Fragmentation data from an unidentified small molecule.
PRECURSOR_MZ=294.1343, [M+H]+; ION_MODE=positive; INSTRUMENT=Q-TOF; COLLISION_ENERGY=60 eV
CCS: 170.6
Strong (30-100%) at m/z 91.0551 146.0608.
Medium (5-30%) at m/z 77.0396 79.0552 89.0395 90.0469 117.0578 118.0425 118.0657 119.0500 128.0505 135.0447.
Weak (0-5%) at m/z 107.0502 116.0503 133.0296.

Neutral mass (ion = [M+H]+): 294.1343 - 1.0073 = 293.1270 Da.
Taking C15H19NO5 from the 23 candidates at 10 ppm (+2.4 ppm error, RDBE 7).
Assigned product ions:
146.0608 C9H8NO+, loss of C6H12O4
135.0447 C8H7O2+, loss of C7H13NO3
119.0500 C8H7O+, loss of C7H13NO4
118.0657 C8H8N+, loss of C7H12O5
118.0425 C8H6O+, loss of C7H14NO4
117.0578 C8H7N+, loss of C7H13O5
91.0551 C7H7+, loss of C8H13NO5; benzyl/tropylium
90.0469 C7H6+, loss of C8H14NO5
89.0395 C7H5+, loss of C8H15NO5
Give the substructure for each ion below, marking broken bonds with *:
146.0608 *CNC(=O)c1ccccc1C*
135.0447 *OCc1ccccc1C(*)=O
119.0500 *Cc1ccccc1C(*)=O
118.0425 *Cc1ccccc1C(*)=O
Structure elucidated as O=C(O)CNC(=O)c1ccccc1COC1CCOCC1; its formula is C15H19NO5.
